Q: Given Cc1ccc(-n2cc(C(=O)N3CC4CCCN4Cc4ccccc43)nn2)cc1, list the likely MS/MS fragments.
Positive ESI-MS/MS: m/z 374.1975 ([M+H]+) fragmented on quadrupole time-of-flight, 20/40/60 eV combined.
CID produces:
[91.0549, 313] [C7H7+]
[96.0814, 558] [C6H10N+]
[118.0658, 357] [C8H8N+]
[158.0608, 207] [C10H8NO+]
[160.0765, 239]
[231.0926, 217]
[249.1032, 168]
[263.1188, 283]
[346.1922, 869]
[374.1981, 1000] [C22H24N5O+]
